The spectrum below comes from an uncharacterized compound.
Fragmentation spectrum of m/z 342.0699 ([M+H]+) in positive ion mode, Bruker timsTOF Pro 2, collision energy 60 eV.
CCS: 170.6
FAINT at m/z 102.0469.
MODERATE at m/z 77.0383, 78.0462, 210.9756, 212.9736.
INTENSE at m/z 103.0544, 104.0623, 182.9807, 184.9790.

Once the [M+H]+ adduct is accounted for, M = 342.0699 - 1.0073 = 341.0626 Da.
Allowing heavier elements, C15H20BrNO3 fits at -0.1 ppm (RDBE 6).
Interpreting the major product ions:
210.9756 C9H8BrO+, loss of C6H13NO2
182.9807 C8H8Br+, loss of C7H13NO3
104.0623 C8H8+, loss of C7H13BrNO3
103.0544 C8H7+, loss of C7H14BrNO3
78.0462 C6H6+, loss of C9H15BrNO3
77.0383 C6H5+, loss of C9H16BrNO3; phenyl
Proposed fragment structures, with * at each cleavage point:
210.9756 *C(=O)c1cc(C)c(Br)cc1C
182.9807 *c1cc(C)c(Br)cc1C
104.0623 *c1cc(C)c(*)cc1C
103.0544 *c1cc(C)c(*)cc1C
Correct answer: Cc1cc(C(=O)N2CC(CO)OCC2C)c(C)cc1Br with formula C15H20BrNO3
